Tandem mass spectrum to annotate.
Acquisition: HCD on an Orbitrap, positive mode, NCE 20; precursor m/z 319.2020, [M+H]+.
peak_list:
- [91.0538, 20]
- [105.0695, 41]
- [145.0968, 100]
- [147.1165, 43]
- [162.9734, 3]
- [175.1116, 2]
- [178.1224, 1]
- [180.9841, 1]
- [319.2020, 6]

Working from [M+H]+: M = 319.2020 - 1.0073 = 318.1947 Da.
Entry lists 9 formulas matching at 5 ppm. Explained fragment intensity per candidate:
C11H26N8OS -1.0 ppm, 50%
C18H26N2O3 +1.2 ppm, 98%
C16H28F2N2S +1.9 ppm, 49%
C12H27N6O2P +4.4 ppm, 97%
Fragment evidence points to C18H26N2O3; deviation +1.2 ppm, 7 rings plus double bonds.
Formulas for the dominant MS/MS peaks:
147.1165 C11H15+, loss of C7H12N2O3
145.0968 C6H13N2O2+, loss of C12H14O
105.0695 C8H9+, loss of C10H18N2O3
91.0538 C7H7+, loss of C11H20N2O3; benzyl/tropylium
Assign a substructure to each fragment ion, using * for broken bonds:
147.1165 *C(Cc1ccccc1)C(C)C
145.0968 *N1CCOC(C(=O)NC)C1
105.0695 *C(*)Cc1ccccc1
91.0538 *Cc1ccccc1
In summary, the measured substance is CNC(=O)C1CN(C(=O)C(Cc2ccccc2)C(C)C)CCO1, of composition C18H26N2O3.
